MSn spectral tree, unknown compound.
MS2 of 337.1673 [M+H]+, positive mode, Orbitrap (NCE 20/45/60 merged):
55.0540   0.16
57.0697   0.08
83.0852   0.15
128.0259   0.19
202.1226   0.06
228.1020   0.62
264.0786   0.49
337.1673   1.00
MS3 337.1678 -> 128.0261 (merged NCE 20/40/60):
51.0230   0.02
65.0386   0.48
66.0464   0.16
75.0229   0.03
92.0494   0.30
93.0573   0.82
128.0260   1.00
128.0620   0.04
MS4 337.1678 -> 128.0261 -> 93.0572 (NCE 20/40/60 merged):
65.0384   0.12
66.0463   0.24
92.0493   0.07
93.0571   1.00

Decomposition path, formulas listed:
C18H26ClN2O2+ -(C12H19NO2)-> C6H7ClN+ -(Cl)-> C6H7N+
1. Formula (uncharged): C18H25ClN2O2
2. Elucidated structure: CC(C)CNC(=O)c1ccc(Cl)c(NC(=O)CC2CCCC2)c1
3. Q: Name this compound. 4-chloro-3-[(cyclopentylacetyl)amino]-N-isobutylbenzamide
